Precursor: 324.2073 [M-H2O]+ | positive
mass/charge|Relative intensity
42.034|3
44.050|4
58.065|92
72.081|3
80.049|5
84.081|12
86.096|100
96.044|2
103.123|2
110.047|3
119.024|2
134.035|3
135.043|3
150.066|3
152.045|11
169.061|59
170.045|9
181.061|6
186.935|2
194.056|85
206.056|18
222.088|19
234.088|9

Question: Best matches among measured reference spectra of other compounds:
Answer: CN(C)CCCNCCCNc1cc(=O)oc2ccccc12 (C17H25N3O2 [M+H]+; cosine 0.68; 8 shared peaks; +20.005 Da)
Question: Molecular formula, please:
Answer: C18H26N6O
Question: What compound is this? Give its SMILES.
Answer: N(CC1CCCCC1)C(=O)C1CCCN1c1ncnc2c1ncn2C
Question: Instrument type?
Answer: Orbitrap ID-X
Question: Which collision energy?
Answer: NCE 60%
